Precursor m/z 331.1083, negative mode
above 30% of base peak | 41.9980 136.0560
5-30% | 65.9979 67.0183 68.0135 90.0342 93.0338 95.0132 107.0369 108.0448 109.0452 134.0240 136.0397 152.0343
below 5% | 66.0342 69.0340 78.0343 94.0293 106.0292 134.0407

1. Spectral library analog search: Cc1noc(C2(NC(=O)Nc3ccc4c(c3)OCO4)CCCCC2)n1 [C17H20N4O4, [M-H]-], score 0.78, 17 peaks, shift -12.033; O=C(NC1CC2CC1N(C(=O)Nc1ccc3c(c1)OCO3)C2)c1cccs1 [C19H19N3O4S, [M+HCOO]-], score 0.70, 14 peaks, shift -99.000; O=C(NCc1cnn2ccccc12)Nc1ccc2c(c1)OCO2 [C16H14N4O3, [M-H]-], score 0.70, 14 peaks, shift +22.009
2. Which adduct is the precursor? [M-H]-
3. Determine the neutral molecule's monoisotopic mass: 332.1172
4. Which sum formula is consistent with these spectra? C17H17FN2O4
5. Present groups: methoxy; urea; benzene ring; aryl fluoride
6. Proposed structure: COC(CNC(=O)Nc1ccc2c(c1)OCO2)c1cccc(F)c1
7. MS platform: Orbitrap ID-X
8. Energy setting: NCE 60%
